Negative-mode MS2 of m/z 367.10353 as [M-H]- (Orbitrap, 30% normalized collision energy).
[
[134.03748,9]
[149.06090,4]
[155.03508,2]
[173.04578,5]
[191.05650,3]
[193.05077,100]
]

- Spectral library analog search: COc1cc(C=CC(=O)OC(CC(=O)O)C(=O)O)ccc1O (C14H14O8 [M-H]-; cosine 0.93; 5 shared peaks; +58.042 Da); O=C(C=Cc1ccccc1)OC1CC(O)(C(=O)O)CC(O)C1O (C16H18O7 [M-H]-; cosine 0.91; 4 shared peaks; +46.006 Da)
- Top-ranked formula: C17H20O9
- Note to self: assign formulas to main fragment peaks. 193.05077 C10H9O4-; 173.04578 C7H9O5-; 149.06090 C9H9O2-; 134.03748 C8H6O2-
- In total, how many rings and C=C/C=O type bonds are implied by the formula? 8
- What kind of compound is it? Organooxygen compounds / Alcohols and polyols
- What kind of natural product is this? Shikimates and Phenylpropanoids; Phenylpropanoids (C6-C3)
- Best-matching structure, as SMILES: COc1cc(C=CC(=O)OC2CC(O)(C(=O)O)CC(O)C2O)ccc1O
- Name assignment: 3-Feruloylquinic acid
